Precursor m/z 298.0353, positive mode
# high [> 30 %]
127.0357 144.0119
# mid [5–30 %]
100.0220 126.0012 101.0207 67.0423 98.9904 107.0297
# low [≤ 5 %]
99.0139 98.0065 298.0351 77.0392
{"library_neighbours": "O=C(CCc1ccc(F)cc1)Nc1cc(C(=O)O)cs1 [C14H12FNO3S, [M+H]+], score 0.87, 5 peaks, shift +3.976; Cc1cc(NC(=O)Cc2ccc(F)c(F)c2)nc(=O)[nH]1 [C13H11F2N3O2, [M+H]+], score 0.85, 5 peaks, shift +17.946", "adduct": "[M+H]+", "formula": "C13H9F2NO3S", "fragments": "144.0119 C5H6NO2S+; 127.0357 C7H5F2+; 126.0012 C5H4NOS+; 107.0297 C7H4F+; 100.0220 C4H6NS+; 99.0139 C4H5NS+; 98.9904 C4H3OS+", "smiles": "O=C(Cc1ccc(F)c(F)c1)Nc1cc(C(=O)O)cs1", "instrument": "Bruker timsTOF Pro 2", "collision_energy": "20/40/60 eV combined", "ccs": "169.4"}
